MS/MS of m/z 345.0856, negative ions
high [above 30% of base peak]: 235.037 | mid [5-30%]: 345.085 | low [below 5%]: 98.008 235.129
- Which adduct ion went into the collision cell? [M-H]-
- Candidate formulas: C16H18N4OS2 (+1.9 ppm), C11H19FO11 (+5.0 ppm), C18H16F2N2OS (-6.5 ppm), C9H19FN4O7S (-8.6 ppm); 98 CHNOPSFCl formulas within 10 ppm
- Based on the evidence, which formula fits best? C16H18N4OS2
- formula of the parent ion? C16H17N4OS2-
- Annotated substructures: nitrile; urea; benzene ring; thiazole
- Translate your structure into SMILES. Cc1csc(Sc2ccc(NC(=O)NCC(C)C#N)c(C)c2)n1
- Instrument: Bruker timsTOF Pro 2
- Collision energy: 20 eV
- Collision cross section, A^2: 190.8
